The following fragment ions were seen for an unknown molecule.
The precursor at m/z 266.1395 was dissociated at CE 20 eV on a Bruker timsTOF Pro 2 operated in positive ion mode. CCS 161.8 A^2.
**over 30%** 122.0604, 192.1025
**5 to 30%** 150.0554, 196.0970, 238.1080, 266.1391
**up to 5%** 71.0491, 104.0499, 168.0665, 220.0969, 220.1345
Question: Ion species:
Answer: [M+H]+
Question: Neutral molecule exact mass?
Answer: 265.1314
Question: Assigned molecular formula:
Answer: C14H19NO4
Question: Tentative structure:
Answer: O(CC(=O)OCC)c1cccc(NC(=O)C(C)C)c1
